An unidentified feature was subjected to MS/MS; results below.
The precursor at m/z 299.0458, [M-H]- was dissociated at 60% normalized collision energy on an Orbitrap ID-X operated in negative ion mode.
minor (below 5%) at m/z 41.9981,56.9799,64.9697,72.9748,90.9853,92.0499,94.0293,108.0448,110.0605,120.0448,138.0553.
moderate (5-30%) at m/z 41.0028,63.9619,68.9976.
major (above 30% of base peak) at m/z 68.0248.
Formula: C10H12N4O5S
Groups: carboxylic acid; lactam
Name: Tazobactam
Smiles: O=S1(=O)C2CC(=O)N2C(C(=O)O)C1(C)Cn1ccnn1
